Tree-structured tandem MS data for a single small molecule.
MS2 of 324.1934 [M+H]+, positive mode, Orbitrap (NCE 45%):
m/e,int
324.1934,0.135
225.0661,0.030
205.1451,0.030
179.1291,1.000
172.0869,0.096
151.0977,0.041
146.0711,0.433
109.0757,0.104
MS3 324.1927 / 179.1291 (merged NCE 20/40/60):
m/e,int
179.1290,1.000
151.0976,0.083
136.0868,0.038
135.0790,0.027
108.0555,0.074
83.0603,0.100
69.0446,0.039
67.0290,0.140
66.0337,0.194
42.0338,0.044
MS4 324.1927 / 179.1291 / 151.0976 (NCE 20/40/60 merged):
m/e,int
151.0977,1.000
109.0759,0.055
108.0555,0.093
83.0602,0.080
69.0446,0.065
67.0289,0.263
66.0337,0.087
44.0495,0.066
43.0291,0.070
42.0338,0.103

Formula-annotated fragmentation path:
C17H22N7+, minus C8H7N3 gives C9H15N4+, minus C2H4 gives C7H11N4+
FORMULA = C17H21N7
SMILES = CCNc1cc(C)nc(N2CCN(c3cc(C#N)ccn3)CC2)n1
